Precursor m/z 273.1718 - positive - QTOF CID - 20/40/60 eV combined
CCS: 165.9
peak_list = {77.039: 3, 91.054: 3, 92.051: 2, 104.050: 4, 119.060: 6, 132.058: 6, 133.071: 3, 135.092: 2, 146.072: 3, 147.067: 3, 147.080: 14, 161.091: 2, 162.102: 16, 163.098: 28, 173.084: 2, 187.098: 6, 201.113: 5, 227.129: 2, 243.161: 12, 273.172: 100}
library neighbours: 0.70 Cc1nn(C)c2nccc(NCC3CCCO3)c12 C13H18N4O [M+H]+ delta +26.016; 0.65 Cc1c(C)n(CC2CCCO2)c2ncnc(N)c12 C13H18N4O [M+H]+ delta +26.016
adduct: [M+H]+
candidate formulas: C12H21FN4O2 (-1.2 ppm), C15H20N4O (+3.0 ppm), C9H22F2N4O3 (-5.4 ppm); 11 CHNOPSFCl formulas within 10 ppm
formula: C15H20N4O
fragments: 243.161 C14H19N4+, 201.113 C11H13N4+, 187.098 C10H11N4+, 163.098 C8H11N4+, 146.072 C8H8N3+, 132.058 C7H6N3+, 91.054 C7H7+, 77.039 C6H5+
neutral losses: CH2O (formaldehyde) to 243.161
groups: pyridine, pyrazole
smiles: Cc1nn(C)c2nccc(NC3CCOC3C3CC3)c12
